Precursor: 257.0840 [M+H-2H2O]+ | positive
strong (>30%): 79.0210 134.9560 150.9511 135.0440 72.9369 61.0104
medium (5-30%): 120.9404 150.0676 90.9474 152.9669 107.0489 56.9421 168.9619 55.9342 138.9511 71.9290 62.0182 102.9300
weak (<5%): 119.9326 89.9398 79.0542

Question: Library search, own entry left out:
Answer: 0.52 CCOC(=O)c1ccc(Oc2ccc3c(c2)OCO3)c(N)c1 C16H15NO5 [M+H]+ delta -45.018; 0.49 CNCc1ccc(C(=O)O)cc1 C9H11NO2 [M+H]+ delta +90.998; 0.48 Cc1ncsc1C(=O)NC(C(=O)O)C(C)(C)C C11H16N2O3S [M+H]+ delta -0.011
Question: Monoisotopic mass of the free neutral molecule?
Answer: 292.0979
Question: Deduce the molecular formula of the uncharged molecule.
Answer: C15H17ClN2O2
Question: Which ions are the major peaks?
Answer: 79.0542 C6H7+
Question: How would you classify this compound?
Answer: Benzenoids > Phenol ethers
Question: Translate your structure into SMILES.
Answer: CC(C)(C)C(=O)C(Oc1ccc(Cl)cc1)n1ccnc1
Question: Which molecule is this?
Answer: Climbazole
Question: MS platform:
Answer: Orbitrap ID-X
Question: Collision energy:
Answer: NCE 60
